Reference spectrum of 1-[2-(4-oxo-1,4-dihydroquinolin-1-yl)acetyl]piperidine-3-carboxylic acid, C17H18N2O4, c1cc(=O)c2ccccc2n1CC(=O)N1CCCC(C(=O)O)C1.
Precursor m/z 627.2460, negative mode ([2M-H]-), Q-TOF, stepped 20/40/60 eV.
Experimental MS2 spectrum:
128.071;0.07 C6H10NO2-, 158.061;0.13 C10H8NO-, 184.040;0.10 C11H6NO2-, 269.129;0.16 C16H17N2O2-, 313.120;1.00 C17H17N2O4-
